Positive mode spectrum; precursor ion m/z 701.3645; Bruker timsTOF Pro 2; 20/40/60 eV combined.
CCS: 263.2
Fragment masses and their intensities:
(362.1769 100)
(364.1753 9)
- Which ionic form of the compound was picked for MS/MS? [2M+Na]+
- Formula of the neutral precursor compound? C18H29NO3S
- What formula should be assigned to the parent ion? C36H58N2NaO6S2+
- Which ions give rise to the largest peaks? 362.1769 C18H29NNaO3S+
